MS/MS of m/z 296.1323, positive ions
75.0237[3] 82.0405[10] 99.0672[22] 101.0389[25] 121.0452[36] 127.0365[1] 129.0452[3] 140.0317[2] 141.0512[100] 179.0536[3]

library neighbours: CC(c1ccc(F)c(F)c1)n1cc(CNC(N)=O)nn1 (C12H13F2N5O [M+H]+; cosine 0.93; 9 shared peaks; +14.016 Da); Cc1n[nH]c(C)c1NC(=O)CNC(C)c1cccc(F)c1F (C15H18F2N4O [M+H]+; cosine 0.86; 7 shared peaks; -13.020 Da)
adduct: [M+H]+
formula: C13H15F2N5O
smiles: CNC(=O)NCc1cn(C(C)c2ccc(F)cc2F)nn1
instrument: Bruker timsTOF Pro 2
collision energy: 40 eV
ccs: 242.1
